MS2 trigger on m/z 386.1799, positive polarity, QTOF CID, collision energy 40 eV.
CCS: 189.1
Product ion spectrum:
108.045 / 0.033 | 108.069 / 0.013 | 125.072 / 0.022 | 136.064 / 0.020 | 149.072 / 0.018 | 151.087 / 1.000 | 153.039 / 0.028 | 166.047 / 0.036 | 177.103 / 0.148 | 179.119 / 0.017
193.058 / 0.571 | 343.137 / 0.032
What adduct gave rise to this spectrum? [M+H]+
Neutral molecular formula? C20H21F2N5O
Identified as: 1-{[1-(2,4-difluorophenyl)-1H-pyrazol-3-yl]methyl}-4-(4-methoxypyridin-2-yl)piperazine
Q: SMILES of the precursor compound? COc1ccnc(N2CCN(Cc3ccn(-c4ccc(F)cc4F)n3)CC2)c1
